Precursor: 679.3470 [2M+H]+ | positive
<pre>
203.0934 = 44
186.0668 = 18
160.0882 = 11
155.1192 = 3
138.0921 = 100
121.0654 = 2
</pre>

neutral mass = 339.1695
formula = C18H21N5O2
fragments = 203.0934 C10H11N4O+; 186.0668 C10H8N3O+; 138.0921 C8H12NO+
smiles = O=C1CC2(NC(=O)Nc3cnn(-c4ccccc4)c3)CCCCC2N1
name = rac-1-[(3aR,7aS)-2-oxo-octahydro-1H-indol-3a-yl]-3-(1-phenyl-1H-pyrazol-4-yl)urea
instrument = Bruker timsTOF Pro 2
collision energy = 60 eV
ccs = 256.9
